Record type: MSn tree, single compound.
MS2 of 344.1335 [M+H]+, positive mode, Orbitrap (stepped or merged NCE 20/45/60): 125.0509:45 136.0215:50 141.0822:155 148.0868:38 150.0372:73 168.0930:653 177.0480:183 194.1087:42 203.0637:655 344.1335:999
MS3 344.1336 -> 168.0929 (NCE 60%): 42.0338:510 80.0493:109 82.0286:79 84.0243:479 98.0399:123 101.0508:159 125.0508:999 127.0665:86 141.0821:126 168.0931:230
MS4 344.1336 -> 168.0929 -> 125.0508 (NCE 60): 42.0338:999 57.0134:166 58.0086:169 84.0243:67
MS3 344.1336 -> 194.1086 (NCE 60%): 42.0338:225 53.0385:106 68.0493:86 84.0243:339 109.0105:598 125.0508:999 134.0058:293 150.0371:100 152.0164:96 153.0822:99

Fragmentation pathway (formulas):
C17H19FN5S+ -(C9H8N2S)-> C8H11FN3+ -(C2H5N)-> C6H6FN2+
C17H19FN5S+ -(C7H6N2S)-> C10H13FN3+
{"formula": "C17H18FN5S", "smiles": "Cc1nc(C)c(F)c(N2CCN(c3nc4ccccc4s3)CC2)n1"}
